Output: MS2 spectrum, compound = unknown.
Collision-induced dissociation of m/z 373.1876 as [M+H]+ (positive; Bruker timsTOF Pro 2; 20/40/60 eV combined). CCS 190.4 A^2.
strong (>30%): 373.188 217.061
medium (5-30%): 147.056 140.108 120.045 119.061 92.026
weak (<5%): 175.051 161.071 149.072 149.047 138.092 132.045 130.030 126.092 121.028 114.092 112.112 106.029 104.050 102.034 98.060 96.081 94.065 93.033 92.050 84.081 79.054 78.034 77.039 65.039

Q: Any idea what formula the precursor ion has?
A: C19H25N4O4+
Q: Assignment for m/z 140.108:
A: C8H14NO+
Q: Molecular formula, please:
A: C19H24N4O4
Q: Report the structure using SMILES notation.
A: Cc1nc(COc2cccc(C(=O)NCC3CN(C4CC4)CCO3)c2)no1
Q: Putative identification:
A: N-[(4-cyclopropylmorpholin-2-yl)methyl]-3-[(5-methyl-1,2,4-oxadiazol-3-yl)methoxy]benzamide
